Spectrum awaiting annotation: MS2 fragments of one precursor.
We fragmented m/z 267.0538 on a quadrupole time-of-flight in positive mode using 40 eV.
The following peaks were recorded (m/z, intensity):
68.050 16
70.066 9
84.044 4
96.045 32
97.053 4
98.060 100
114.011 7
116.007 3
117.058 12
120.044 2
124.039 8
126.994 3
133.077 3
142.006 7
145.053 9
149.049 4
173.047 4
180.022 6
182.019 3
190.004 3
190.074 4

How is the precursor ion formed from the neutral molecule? [M+H]+
State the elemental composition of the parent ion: C12H12ClN2O3+
Loss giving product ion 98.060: C7H4ClNO2
Neutral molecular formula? C12H11ClN2O3
What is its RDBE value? 8
Detected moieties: amide, phenol, benzene ring, aryl chloride
Top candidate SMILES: Cc1nc(C)c(C(=O)Nc2ccc(Cl)cc2O)o1
Compound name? N-(4-chloro-2-hydroxyphenyl)-2,4-dimethyl-1,3-oxazole-5-carboxamide
